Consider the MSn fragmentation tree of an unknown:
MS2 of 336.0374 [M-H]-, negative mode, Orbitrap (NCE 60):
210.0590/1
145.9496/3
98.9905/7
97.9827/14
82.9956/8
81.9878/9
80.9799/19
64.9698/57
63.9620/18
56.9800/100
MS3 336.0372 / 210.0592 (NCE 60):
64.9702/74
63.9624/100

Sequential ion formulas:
C15H14NO4S2-, minus C5H2O2S gives C10H12NO2S-
{"formula": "C15H15NO4S2", "smiles": "O=C(O)c1ccc(S(=O)(=O)N2CCCC2c2ccccc2)s1"}
